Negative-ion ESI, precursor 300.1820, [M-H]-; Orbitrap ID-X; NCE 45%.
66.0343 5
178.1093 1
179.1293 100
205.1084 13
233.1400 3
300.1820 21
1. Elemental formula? C16H23N5O
2. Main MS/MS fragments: 205.1084 C10H13N4O-, 179.1293 C9H15N4-, 66.0343 C4H4N-
3. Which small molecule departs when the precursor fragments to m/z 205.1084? C6H9N
4. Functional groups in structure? amide
5. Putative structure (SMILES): CC(C(=O)Nc1n[nH]c(CCC2CCCC2)n1)n1cccc1
